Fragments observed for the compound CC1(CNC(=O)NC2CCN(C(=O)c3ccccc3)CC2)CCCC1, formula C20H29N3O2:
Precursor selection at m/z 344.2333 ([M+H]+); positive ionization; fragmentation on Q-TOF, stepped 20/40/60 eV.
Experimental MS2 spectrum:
Strong (>30%): m/z 105.0342 [C7H5O+]; 188.1080 [C12H14NO+]; 205.1347 [C12H17N2O+]
Medium (5-30%): m/z 77.0390 [C6H5+]; 97.1019 [C7H13+]; 114.1284 [C7H16N+]; 231.1136 [C13H15N2O2+]; 344.2342 [C20H30N3O2+]
